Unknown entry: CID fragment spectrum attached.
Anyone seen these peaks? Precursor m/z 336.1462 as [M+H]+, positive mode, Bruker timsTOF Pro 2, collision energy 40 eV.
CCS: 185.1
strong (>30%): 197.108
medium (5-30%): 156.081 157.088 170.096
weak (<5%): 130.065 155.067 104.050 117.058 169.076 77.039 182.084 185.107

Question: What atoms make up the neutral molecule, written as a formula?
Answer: C18H17N5O2
Question: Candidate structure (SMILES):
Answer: c1(-n2nc(CNC(=O)c3ccc(=O)[nH]n3)c3c2CCC3)ccccc1
